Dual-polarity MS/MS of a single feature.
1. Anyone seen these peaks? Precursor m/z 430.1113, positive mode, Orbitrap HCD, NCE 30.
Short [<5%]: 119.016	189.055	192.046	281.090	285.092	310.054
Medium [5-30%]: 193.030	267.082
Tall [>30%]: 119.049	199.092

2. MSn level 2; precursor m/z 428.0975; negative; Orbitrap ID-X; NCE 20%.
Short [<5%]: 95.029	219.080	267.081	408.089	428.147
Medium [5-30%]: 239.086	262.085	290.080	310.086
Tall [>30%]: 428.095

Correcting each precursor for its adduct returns 429.1040 from 430.1113 as [M+H]+, 429.1048 from 428.0975 as [M-H]-.
Q: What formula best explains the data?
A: C22H20FNO5S
Q: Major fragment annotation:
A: from the [M+H]+ precursor, 267.082 C17H12FO2+; 199.092 C14H12F+; 119.049 C8H7O+
Q: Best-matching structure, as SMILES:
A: Cc1ccc(C(O)=C2C(=O)C(=O)N(C3CCS(=O)(=O)C3)C2c2ccccc2F)cc1
